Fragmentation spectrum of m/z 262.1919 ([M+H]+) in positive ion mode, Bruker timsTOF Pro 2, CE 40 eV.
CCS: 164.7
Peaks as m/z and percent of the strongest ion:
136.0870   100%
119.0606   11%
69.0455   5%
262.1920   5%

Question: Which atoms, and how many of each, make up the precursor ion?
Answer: C15H24N3O+
Question: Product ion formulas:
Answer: 136.0870 C7H10N3+, 119.0606 C7H7N2+
Question: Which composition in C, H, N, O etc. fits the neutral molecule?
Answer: C15H23N3O
Question: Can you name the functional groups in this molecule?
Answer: alcohol, aniline nitrogen, pyrimidine
Question: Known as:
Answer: {2-[(2-cyclopropylpyrimidin-4-yl)amino]cycloheptyl}methanol
Question: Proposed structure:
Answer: OCC1CCCCCC1Nc1ccnc(C2CC2)n1
